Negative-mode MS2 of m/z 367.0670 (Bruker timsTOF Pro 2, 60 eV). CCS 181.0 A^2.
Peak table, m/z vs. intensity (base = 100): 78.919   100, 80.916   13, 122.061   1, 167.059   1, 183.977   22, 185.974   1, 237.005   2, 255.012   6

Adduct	[M-H]-
Formula	C16H21BrN2O3
Smiles	Cc1cc(Br)ccc1NC(=O)CN(C)C(=O)C1CCOCC1
Name	N-(4-bromo-2-methylphenyl)-2-[N-methyl-1-(oxan-4-yl)formamido]acetamide
